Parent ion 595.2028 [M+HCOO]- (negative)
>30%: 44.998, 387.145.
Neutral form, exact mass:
550.2050
Possible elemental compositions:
C27H34O12 (-0.8 ppm), C17H31F4N8O6P (+1.0 ppm), C22H43ClO9S2 (+1.6 ppm), C31H34O7S (+3.8 ppm), C19H26F4N10O5 (+4.0 ppm); 262 CHNOPSFCl formulas within 5 ppm
Formula:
C27H34O12
Which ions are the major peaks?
387.145 C21H23O7-, 44.998 CHO2-
Structural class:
Lignans, neolignans and related compounds > Lignan glycosides
Pathway/superclass/class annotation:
Shikimates and Phenylpropanoids; Lignans
Translate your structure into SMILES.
COc1ccc(CC2COC(=O)C2(O)Cc2ccc(OC3OC(CO)C(O)C(O)C3O)c(OC)c2)cc1OC
Give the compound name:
Tracheloside
Which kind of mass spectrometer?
Orbitrap ID-X
Which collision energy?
NCE 30
